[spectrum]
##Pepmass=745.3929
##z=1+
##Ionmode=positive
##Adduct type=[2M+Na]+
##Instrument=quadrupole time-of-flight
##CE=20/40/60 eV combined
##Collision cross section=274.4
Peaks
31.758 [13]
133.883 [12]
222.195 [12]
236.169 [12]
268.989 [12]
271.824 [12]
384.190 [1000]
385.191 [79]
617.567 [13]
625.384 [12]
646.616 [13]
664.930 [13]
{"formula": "C19H27N3O4", "rdbe": "8", "smiles": "COc1cccc(C(=O)N2CCN(C(=O)C3CCCN3C)CC2)c1OC"}
